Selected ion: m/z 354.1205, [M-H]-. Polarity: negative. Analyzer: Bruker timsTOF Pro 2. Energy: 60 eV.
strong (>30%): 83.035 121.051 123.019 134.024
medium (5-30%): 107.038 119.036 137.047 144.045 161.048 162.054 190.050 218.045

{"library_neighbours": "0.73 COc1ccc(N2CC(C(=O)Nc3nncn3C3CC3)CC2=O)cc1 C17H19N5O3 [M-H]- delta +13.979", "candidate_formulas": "C17H17N5O4 (-0.8 ppm), C7H21ClF3N9S (-1.0 ppm), C20H16F3N3 (-5.2 ppm), C12H20ClF6N3 (+7.8 ppm); 70 CHNOPSFCl formulas within 10 ppm", "formula": "C17H17N5O4", "fragments": "134.024 C7H4NO2-, 123.019 C5H3N2O2-, 83.035 C2H3N4-", "smiles": "O=C(Nc1nncn1C1CC1)C1CC(=O)N(c2ccc3c(c2)OCO3)C1", "name": "1-(1,3-dioxaindan-5-yl)-N-(4-cyclopropyl-4H-1,2,4-triazol-3-yl)-5-oxopyrrolidine-3-carboxamide"}
